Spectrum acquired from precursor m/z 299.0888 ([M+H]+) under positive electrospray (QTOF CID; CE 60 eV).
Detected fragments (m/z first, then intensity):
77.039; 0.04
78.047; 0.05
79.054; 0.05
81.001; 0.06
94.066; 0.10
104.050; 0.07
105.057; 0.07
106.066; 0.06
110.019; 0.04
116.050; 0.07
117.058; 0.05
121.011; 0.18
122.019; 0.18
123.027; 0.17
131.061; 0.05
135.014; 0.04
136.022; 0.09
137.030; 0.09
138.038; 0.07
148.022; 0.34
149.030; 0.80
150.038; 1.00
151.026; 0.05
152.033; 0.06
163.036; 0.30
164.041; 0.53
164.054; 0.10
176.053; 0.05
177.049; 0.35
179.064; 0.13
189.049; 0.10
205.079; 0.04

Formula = C13H18N2O2S2
Smiles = Cc1cccc2nc(N(C)C(C)CS(C)(=O)=O)sc12
Name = N-(1-methanesulfonylpropan-2-yl)-N,7-dimethyl-1,3-benzothiazol-2-amine
